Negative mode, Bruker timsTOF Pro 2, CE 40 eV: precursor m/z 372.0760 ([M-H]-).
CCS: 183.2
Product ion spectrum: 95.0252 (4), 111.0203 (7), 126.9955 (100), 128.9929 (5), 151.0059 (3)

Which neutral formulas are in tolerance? C18H16ClN3O4 (+0.9 ppm), C15H18F2N3O2PS (+2.0 ppm), C19H11N5O4 (+5.8 ppm); 141 CHNOPSFCl formulas within 10 ppm. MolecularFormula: C18H16ClN3O4. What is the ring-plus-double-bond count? 12. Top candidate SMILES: c1(OC)ccc(-c2nonc2NC(=O)C(C)Oc2ccccc2Cl)cc1. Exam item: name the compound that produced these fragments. 2-(2-chlorophenoxy)-N-[4-(4-methoxyphenyl)-1,2,5-oxadiazol-3-yl]propanamide.
